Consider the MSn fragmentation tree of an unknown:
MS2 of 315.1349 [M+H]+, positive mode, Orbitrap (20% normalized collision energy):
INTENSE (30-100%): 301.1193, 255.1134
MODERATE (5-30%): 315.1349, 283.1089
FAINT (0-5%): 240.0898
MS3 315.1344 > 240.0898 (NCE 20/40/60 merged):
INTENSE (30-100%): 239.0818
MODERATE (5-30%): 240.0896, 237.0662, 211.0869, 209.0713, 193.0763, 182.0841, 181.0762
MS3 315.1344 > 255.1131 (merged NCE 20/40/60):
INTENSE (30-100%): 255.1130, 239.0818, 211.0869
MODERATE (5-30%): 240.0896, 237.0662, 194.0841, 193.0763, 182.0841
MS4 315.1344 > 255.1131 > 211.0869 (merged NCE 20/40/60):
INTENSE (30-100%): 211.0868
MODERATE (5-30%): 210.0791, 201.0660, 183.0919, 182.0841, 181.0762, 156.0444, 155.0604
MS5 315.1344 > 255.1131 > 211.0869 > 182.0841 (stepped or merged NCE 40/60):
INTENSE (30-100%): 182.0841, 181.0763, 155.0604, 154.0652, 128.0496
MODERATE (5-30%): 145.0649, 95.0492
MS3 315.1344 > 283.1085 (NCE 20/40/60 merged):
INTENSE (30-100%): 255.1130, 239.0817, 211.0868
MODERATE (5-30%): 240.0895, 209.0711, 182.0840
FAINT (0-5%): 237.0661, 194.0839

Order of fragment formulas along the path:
C17H19N2O4+ -(C3H7O2)-> C14H12N2O2+
C17H19N2O4+ -(C2H4O2)-> C15H15N2O2+ -(C2H4O)-> C13H11N2O+ -(CHO)-> C12H10N2+
C17H19N2O4+ -(CH4O)-> C16H15N2O3+
Elemental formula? C17H18N2O4. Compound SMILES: CCc1c(C(=O)OC)ncc2[nH]c3cc(OC)c(OC)cc3c12. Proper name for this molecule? DMCM.
